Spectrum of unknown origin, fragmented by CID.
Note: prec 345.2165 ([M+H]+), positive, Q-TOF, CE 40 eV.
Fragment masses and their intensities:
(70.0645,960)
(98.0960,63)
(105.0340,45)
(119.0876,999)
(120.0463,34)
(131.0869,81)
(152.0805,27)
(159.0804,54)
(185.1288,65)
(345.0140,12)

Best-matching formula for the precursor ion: C20H29N2O3+. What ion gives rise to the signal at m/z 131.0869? C10H11+. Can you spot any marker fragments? 70.0645 = pyrrolinium (proline/pyrrolidine immonium). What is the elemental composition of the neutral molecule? C20H28N2O3. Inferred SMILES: Cc1ccccc1C(C)CC(=O)N1CCCC1C(=O)N1CCOCC1.
